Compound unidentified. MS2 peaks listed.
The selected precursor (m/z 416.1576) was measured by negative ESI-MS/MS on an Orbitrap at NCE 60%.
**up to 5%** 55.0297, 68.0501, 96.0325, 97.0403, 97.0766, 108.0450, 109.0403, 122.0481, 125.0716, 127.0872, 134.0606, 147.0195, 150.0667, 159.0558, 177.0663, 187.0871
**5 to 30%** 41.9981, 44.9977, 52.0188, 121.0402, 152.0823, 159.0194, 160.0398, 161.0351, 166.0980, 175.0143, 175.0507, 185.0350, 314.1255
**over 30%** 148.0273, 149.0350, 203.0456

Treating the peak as [M+HCOO]- leaves a neutral of 416.1576 - 44.9982 = 371.1594 Da.
Taking C18H21N5O4 from the 35 candidates at 5 ppm (+0.1 ppm error, RDBE 11).
Going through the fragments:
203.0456 C10H7N2O3-, loss of C9H15N3O3
175.0507 C9H7N2O2-, loss of C10H15N3O4
166.0980 C8H12N3O-, loss of C11H10N2O5
160.0398 C9H6NO2-, loss of C10H16N4O4
159.0194 C8H3N2O2-, loss of C11H19N3O4
152.0823 C7H10N3O-, loss of C12H12N2O5
149.0350 C7H5N2O2-, loss of C12H17N3O4
121.0402 C6H5N2O-, loss of C13H17N3O5
41.9981 CNO-, loss of C18H22N4O5; cyanate
Substructure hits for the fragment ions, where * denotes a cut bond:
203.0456 *C(=O)Nc1ccc2c(c1)NC(=O)C(C)O2
175.0507 *Nc1ccc2c(c1)NC(=O)C(C)O2
166.0980 *N1CCC(c2nc(C)no2)CC1
160.0398 *c1ccc2c(c1)NC(=O)C(C)O2
This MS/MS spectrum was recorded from c1cc2c(cc1NC(=O)N1CCC(c3nc(C)no3)CC1)NC(=O)C(C)O2, which has the formula C18H21N5O4.
